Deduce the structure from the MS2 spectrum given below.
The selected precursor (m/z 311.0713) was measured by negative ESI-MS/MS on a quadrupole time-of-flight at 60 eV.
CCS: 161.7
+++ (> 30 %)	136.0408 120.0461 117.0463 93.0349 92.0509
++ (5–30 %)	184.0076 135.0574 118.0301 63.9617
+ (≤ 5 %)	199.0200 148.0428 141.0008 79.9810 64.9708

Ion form [M-H]-; neutral M computed as 311.0713 + 1.0073 = 312.0786.
Taking C13H16N2O5S from the 68 candidates at 10 ppm (+1.9 ppm error, RDBE 7).
Annotated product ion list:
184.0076 C7H6NO3S-, loss of C6H9NO2
120.0461 C7H6NO-, loss of C6H9NO4S
118.0301 C7H4NO-, loss of C6H11NO4S
93.0349 C6H5O-, loss of C7H10N2O4S
92.0509 C6H6N-, loss of C7H9NO5S
Final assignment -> 2-[1-(4-carbamoylbenzenesulfonyl)pyrrolidin-3-yl]acetic acid, C13H16N2O5S, NC(=O)c1ccc(S(=O)(=O)N2CCC(CC(=O)O)C2)cc1
